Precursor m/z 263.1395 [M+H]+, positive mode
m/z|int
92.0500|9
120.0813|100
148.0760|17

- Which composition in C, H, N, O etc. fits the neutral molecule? C14H18N2O3
- Fragment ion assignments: 148.0760 C9H10NO+; 120.0813 C8H10N+; 92.0500 C6H6N+
- What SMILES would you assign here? C1(C(=O)O)CCCN1C(=O)CCCc1ccccn1
- Which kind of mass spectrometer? Bruker timsTOF Pro 2
- Which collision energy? 40 eV
- Collision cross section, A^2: 157.4
